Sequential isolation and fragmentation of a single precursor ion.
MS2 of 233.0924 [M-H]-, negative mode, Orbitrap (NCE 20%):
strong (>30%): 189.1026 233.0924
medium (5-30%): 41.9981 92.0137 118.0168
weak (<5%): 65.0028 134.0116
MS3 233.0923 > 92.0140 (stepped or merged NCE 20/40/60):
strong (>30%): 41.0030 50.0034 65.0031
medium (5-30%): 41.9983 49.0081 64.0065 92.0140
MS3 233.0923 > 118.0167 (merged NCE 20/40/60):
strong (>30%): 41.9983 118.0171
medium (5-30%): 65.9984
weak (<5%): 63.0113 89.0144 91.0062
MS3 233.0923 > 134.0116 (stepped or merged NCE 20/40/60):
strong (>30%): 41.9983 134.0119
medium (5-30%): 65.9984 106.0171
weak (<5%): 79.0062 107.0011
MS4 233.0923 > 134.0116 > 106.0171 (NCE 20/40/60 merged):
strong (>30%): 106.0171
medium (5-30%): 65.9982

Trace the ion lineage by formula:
C12H13N2O3- -(C6H11O2)-> C6H2N2O-
C12H13N2O3- -(C6H11O)-> C6H2N2O2- -(CO)-> C5H2N2O-
Q: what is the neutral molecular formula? C12H14N2O3
Proposed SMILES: CC(C)(C)Cc1noc2ncc(C(=O)O)cc12
